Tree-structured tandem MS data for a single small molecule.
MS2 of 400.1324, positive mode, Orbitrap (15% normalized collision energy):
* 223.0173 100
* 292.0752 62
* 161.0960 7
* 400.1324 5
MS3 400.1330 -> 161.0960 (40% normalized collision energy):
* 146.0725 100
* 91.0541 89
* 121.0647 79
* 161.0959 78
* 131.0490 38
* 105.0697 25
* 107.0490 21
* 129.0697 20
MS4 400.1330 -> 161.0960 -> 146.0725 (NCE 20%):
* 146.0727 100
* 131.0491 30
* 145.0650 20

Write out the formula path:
C20H22N3O4S+ -(C9H9N3O3S)-> C11H13O+ -(CH3)-> C10H10O+
ADDUCT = [M+H]+
FORMULA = C20H21N3O4S
SMILES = COc1ccc(C2CCCN2C(=O)c2cc3c(=O)n(C)c(=O)n(C)c3s2)cc1
